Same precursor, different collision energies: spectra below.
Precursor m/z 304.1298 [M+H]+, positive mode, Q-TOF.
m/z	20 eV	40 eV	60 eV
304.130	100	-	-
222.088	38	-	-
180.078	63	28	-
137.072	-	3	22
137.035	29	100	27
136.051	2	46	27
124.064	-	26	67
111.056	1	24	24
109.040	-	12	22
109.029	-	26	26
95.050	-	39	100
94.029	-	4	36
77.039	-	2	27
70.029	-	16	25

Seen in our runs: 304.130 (C15H18N3O4+) tops the low-energy scan, 95.050 (C6H7O+) tops the high-energy scan.
Top-ranked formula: C15H17N3O4. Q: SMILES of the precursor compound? o1c(C)ccc1C1COCCN1C(=O)c1ccc(=O)n(C)n1.
